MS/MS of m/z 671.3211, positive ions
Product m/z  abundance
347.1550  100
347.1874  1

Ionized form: [2M+Na]+
Which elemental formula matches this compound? C17H22F2N2O2
Instrument: Bruker timsTOF Pro 2
Energy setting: stepped 20/40/60 eV
Collision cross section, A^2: 244.7
